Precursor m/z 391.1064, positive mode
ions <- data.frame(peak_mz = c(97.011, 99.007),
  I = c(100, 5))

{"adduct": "[M+H]+", "formula": "C18H19FN4OS2", "fragments": "97.011 C5H5S+", "smiles": "CCN(Cc1cccs1)Cc1nnc(C(=O)NCc2ccc(F)cc2)s1", "instrument": "Bruker timsTOF Pro 2", "collision_energy": "60 eV", "ccs": "200.0"}
